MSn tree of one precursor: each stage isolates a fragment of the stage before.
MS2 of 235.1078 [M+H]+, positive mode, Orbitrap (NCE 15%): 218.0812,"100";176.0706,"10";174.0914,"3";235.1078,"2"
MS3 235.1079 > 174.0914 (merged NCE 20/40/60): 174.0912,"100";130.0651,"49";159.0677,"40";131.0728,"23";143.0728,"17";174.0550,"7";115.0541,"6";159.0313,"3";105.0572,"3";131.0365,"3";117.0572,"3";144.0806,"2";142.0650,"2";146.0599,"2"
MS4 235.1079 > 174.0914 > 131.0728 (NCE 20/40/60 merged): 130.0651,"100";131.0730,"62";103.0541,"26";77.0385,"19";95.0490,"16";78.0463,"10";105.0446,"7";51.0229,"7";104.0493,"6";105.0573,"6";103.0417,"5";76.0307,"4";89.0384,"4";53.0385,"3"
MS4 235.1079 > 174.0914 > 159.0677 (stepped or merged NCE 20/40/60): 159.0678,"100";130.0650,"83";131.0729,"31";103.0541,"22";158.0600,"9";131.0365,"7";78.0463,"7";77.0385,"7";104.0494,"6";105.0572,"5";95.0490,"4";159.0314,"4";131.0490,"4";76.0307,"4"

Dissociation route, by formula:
C12H15N2O3+ -(CH3NO2)-> C11H12NO+ -(C2H3O)-> C9H9N+
C12H15N2O3+ -(CH3NO2)-> C11H12NO+ -(CH3)-> C10H9NO+
Question: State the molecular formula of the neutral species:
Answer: C12H14N2O3
Question: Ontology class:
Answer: Organoheterocyclic compounds / Indoles and derivatives
Question: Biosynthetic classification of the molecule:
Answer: Amino acids and Peptides > Small peptides > Aminoacids
Question: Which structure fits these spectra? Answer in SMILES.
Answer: COc1ccc2[nH]cc(CC(N)C(=O)O)c2c1
Question: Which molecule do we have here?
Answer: 5-Methoxy-dl-tryptophan
Question: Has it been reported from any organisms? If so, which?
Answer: Solanum lycopersicum
